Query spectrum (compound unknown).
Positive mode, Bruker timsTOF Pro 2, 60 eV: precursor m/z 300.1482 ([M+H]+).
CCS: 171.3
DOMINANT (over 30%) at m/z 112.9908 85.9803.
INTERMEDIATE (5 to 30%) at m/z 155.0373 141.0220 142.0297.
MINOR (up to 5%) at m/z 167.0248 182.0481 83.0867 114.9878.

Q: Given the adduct [M+H]+, what is the neutral mass? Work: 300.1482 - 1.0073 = 299.1409 Da.
Mass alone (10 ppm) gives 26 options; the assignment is C14H22ClN3O2, error +2.9 ppm, RDBE 5.
The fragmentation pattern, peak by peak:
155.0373 C7H8ClN2+, loss of C7H15NO2
141.0220 C6H6ClN2+, loss of C8H17NO2
112.9908 C4H2ClN2+, loss of C10H21NO2
Identified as CC(C)c1ncc(Cl)c(C(=O)NC(CO)C(C)(C)C)n1 (molecular formula C14H22ClN3O2).
